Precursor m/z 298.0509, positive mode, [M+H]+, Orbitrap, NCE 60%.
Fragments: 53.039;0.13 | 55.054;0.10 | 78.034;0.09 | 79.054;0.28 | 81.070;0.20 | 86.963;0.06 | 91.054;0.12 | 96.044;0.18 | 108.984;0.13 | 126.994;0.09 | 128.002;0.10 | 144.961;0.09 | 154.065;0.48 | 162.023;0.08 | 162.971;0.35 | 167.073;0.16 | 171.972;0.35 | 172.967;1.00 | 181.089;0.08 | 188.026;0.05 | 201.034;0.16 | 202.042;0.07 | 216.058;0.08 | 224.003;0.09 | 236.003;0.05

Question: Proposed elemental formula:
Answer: C13H13Cl2N3O
Question: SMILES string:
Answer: Clc1cc(-n2cc(CC3(O)CCC3)nn2)ccc1Cl
